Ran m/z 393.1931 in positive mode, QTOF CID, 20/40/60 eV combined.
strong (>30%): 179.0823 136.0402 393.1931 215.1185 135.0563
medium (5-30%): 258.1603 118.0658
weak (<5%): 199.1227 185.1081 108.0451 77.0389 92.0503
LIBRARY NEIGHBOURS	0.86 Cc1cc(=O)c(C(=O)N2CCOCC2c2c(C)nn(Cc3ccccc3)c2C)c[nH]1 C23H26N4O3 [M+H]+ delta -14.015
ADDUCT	[M+H]+
FORMULA	C22H24N4O3
PRECURSOR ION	C22H25N4O3+
DIAGNOSTIC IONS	77.0389 = phenyl
GROUPS	amide, benzene ring, pyridine, morpholine, pyrazole
SMILES	Cc1cc(=O)c(C(=O)N2CCOCC2c2c(C)nn(-c3ccccc3)c2C)c[nH]1
